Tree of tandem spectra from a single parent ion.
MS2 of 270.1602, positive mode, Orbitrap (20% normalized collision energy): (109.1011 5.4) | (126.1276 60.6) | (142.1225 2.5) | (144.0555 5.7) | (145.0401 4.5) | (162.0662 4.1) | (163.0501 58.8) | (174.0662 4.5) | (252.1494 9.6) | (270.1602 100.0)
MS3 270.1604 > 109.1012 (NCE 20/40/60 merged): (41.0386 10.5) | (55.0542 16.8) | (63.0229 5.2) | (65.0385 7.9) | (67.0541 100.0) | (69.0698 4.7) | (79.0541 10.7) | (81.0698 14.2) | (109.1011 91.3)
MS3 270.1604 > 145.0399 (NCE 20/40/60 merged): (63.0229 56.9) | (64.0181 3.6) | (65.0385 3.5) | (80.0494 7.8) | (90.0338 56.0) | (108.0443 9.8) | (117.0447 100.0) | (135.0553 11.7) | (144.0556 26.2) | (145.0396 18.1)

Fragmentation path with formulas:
C16H20N3O+ -(C8H7N3O)-> C8H13+
C16H20N3O+ -(C8H15N)-> C8H5N2O+
- Which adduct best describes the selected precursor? [M+H]+
- Composition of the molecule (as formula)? C16H19N3O
- Propose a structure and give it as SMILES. O=C(c1c[nH]c2cccnc12)N1CCCC1C1CCC1
